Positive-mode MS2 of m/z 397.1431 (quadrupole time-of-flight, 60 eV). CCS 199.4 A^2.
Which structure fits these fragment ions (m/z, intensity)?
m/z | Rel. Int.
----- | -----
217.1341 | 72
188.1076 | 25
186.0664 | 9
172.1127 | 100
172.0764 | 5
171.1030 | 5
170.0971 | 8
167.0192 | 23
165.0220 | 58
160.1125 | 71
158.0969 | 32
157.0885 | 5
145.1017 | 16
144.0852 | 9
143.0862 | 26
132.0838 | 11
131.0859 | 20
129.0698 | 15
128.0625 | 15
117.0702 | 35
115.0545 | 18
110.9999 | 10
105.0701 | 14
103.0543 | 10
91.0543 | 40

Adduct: [M+H]+
Formula: C21H21ClN4O2
Smiles: NC(=O)C1(c2ccccc2)CCN(Cc2nc(-c3cccc(Cl)c3)no2)CC1
Name: 1-{[3-(3-chlorophenyl)-1,2,4-oxadiazol-5-yl]methyl}-4-phenylpiperidine-4-carboxamide
